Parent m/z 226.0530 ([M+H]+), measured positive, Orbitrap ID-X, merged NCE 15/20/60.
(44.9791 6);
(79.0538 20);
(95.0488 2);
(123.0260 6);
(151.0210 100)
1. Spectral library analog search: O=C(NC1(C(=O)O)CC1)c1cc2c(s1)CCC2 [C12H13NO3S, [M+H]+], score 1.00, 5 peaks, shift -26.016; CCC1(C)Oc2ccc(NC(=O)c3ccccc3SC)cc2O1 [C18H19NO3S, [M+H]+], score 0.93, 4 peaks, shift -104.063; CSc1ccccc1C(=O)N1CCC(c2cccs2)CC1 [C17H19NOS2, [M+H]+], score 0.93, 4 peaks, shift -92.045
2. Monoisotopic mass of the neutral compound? 225.0460
3. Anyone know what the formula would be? C10H11NO3S
4. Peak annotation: 151.0210 C8H7OS+, 123.0260 C7H7S+
5. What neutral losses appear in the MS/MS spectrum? C2H5NO2 (glycine) to 151.0210
6. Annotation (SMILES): O=C(O)CNC(=O)c1cc2c(s1)CCC2
7. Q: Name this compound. 2-{4H,5H,6H-cyclopenta[b]thiophen-2-ylformamido}acetic acid
